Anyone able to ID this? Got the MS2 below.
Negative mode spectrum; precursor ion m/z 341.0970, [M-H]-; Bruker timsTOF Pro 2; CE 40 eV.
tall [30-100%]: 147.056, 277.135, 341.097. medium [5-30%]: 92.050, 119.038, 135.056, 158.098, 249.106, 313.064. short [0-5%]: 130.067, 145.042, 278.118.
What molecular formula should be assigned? C18H18N2O3S. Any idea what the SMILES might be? NS(=O)(=O)c1ccc(C(=O)N2CC3CCC2c2ccccc23)cc1.
